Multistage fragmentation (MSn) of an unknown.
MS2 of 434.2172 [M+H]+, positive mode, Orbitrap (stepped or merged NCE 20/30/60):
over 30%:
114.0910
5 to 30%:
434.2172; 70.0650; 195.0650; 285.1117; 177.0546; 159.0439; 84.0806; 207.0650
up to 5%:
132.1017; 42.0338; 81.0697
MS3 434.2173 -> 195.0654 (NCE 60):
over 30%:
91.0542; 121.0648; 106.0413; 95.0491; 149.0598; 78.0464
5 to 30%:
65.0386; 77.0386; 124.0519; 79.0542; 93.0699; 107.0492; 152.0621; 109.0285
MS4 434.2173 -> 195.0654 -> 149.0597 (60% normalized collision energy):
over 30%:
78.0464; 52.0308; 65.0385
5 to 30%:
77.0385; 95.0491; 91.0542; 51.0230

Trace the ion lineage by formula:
C23H32NO7+ -(C13H21NO3)-> C10H11O4+ -(CH2O2)-> C9H9O2+
1. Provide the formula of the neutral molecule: C23H31NO7
2. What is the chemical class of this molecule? Isocoumarans / Isobenzofuranones
3. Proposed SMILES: COc1c(C)c2c(c(O)c1CC=C(C)CCC(=O)OCCN1CCOCC1)C(=O)OC2
4. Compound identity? mycophenolate mofetil
